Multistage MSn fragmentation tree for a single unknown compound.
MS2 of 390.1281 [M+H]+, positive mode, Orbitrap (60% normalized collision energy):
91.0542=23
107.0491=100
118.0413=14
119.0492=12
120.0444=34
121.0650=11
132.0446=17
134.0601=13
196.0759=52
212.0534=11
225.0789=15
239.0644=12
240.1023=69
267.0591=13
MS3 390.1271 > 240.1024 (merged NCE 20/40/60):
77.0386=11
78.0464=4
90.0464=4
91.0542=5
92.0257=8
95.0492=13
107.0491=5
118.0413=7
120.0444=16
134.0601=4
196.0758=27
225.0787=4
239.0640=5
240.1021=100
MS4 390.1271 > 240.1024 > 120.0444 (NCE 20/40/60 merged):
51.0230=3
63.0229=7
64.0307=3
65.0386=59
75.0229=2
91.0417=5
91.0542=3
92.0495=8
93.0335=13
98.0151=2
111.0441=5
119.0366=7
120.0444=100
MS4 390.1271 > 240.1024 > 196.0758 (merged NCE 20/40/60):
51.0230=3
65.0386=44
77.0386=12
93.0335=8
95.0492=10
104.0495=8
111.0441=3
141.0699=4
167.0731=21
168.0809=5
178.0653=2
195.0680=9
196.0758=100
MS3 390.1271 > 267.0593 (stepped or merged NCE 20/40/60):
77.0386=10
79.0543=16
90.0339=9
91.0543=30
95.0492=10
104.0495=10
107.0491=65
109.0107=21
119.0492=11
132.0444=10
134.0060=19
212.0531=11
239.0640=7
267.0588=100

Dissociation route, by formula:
C22H20N3O2S+ -(C7H9NO)-> C15H11N2OS+
Formula	C22H19N3O2S
Smiles	c1(OC)ccccc1-c1nc(=Nc2ccccc2)sn1-c1ccccc1OC
